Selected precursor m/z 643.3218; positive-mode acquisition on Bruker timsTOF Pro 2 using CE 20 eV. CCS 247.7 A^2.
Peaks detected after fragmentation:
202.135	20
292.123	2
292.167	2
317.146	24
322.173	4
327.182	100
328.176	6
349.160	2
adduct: [2M+H]+
formula: C17H23NO5
rdbe: 7
smiles: CC(C)Oc1ccccc1CC(=O)N1CCC(O)(C(=O)O)CC1
